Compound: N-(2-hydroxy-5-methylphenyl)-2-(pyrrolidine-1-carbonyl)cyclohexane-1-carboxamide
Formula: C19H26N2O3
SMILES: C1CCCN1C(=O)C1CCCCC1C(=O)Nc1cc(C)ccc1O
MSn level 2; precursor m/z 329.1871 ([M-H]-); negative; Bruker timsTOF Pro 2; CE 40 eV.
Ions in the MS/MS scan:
Peak m/z  intensity
121.053  17
122.061  100
132.045  41
148.040  6
186.092  4
212.108  29
214.125  33
230.119  25
240.104  6
258.114  23
Collision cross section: 180.6
